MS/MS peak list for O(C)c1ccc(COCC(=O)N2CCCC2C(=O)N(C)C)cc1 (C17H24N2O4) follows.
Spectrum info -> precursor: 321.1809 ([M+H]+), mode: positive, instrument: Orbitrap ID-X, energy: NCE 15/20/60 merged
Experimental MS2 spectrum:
m/z (Th): 78.0461,91.0539,95.0488,121.0644
Abund: 6,7,7,100
